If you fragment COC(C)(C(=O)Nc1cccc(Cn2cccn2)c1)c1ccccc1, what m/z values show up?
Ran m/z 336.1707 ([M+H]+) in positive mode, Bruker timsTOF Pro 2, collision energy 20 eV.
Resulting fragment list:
158.061 24
194.097 34
208.112 59
218.097 21
221.084 34
236.108 999
268.133 29
276.150 57
304.145 399
336.170 46
Collision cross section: 181.0
